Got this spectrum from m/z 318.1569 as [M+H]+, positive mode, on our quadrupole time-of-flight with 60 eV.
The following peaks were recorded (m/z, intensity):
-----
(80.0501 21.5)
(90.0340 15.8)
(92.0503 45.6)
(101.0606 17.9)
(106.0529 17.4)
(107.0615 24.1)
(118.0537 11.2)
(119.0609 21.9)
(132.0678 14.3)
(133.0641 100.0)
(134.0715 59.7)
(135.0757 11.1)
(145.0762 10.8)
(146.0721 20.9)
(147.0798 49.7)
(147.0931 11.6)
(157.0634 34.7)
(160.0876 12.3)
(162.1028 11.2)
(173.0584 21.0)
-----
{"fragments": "101.0606 C5H9O2+; 92.0503 C6H6N+; 90.0340 C6H4N+; 80.0501 C5H6N+", "formula": "C15H19N5O3", "groups": "amide; benzene ring", "smiles": "c1cccc(NC(=O)C2OCCOC2C)c1-n1nnnc1CC", "name": "rac-(2R,3R)-N-[2-(5-ethyl-1H-1,2,3,4-tetrazol-1-yl)phenyl]-3-methyl-1,4-dioxane-2-carboxamide"}
